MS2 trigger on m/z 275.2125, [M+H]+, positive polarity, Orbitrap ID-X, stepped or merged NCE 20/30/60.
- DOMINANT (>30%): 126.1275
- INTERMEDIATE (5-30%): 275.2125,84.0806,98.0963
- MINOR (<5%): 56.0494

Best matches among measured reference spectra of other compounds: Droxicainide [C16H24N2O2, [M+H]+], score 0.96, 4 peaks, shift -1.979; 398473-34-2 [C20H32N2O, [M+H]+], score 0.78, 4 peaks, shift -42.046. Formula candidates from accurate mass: C14H27FN2O2 (-1.6 ppm), C17H26N2O (+2.6 ppm), C15H31O2P (-3.4 ppm), C16H31ClO (-4.1 ppm). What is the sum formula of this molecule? C17H26N2O. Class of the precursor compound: Organic acids and derivatives > Carboxylic acids and derivatives > Amino acids, peptides, and analogues. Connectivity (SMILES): CCCN1CCCCC1C(=O)Nc1c(C)cccc1C. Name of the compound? Ropivacaine.
